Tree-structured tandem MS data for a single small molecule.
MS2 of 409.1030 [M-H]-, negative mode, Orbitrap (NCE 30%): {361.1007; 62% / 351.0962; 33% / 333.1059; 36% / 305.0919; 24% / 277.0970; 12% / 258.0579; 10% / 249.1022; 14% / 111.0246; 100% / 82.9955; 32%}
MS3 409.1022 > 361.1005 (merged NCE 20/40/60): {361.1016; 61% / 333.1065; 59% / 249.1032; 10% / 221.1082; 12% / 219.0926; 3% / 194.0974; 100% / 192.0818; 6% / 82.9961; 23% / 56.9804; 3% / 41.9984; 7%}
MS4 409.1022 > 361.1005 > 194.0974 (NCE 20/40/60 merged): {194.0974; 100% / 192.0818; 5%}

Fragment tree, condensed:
C22H18FN2O3S- -(CHFO)-> C21H17N2O2S- -(C7H5NO2S)-> C14H12N-
Chemical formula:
C22H19FN2O3S
Resolved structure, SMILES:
C1CN(C(=O)c2cccs2)Cc2cc(NC(=O)COc3ccccc3F)ccc21
